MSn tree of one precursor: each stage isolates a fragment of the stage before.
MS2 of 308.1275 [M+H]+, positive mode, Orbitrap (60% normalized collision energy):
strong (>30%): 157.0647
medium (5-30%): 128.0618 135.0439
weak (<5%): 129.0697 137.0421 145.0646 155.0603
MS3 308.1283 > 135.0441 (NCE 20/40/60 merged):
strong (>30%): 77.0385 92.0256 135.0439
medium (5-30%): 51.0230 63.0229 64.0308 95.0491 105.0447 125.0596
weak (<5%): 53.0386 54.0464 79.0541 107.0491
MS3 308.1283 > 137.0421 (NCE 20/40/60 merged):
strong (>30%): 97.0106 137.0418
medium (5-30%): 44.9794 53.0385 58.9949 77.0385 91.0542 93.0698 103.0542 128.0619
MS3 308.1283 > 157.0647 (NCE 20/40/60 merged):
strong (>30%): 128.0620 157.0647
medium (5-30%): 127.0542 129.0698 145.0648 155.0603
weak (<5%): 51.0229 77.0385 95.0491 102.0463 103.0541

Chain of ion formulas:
C19H18NO3+ -(C11H11NO)-> C8H7O2+
C19H18NO3+ -(C8H9NO2)-> C11H9O+
FORMULA	C19H17NO3
SMILES	C(=O)(NCc1ccc(-c2ccoc2)cc1)c1ccc(OC)cc1
